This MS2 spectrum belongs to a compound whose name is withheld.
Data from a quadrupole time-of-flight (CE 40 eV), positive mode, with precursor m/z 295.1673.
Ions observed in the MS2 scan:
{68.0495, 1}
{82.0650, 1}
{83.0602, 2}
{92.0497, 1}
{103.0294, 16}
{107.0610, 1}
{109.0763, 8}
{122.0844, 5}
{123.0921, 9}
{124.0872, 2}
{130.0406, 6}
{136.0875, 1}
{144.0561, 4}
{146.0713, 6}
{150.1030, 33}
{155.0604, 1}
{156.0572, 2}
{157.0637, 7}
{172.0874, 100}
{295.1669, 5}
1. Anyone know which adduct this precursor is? [M+H]+
2. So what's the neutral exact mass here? 294.1593
3. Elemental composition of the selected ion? C16H19N6+
4. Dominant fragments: 172.0874 C10H10N3+; 150.1030 C8H12N3+; 103.0294 C6H3N2+
5. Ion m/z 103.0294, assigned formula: C6H3N2+
6. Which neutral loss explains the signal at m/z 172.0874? C6H9N3
7. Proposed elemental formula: C16H18N6
8. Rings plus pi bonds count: 11
9. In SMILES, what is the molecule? Cc1cc(N2CCN(c3cc(C#N)ccn3)CC2)nc(C)n1
